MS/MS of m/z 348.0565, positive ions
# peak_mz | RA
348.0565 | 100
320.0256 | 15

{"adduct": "[M+H]+", "formula": "C16H14ClN3O2S", "name": "ethyl 4-(4-chloroanilino)-5-methylthieno[2,3-d]pyrimidine-6-carboxylate", "smiles": "c12c(Nc3ccc(Cl)cc3)ncnc1sc(C(=O)OCC)c2C", "instrument": "Orbitrap ID-X", "collision_energy": "NCE 20"}
